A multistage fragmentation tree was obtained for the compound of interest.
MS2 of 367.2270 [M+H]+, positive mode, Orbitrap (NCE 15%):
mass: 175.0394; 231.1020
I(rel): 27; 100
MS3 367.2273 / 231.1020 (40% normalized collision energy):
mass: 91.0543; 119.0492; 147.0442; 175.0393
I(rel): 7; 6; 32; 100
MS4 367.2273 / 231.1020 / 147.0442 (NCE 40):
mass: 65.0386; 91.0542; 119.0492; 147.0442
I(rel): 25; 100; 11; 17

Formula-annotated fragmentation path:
C24H31O3+, minus C10H16 gives C14H15O3+, minus C5H8O gives C9H7O2+
Formula: C24H30O3
Name: O-geranylosthenol
Smiles: C(COc1ccc2ccc(=O)oc2c1CC=C(C)C)=C(C)CCC=C(C)C
Reported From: Casimiroa greggii
